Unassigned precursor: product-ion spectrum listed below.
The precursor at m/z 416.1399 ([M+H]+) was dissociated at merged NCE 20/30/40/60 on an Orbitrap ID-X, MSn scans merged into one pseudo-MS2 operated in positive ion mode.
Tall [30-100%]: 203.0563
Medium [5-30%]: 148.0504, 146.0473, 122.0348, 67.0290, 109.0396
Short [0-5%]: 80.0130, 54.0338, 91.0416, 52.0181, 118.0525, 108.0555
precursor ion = C19H22N5O4S+
formula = C19H21N5O4S
rdbe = 12
groups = amide, sulfone, benzene ring, pyrazole
smiles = CCC(CS(=O)(=O)c1ccccc1)NC(=O)c1cnn(-c2ccc(=O)[nH]n2)c1C
